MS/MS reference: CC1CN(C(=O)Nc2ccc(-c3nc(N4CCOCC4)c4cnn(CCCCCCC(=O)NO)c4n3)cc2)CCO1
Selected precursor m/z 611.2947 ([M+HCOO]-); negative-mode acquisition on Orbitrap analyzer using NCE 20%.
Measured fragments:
<peaks>
420.2136 [100]
464.2031 [46] [C23H26N7O4-]
565.2869 [19] [C28H37N8O5-]
</peaks>
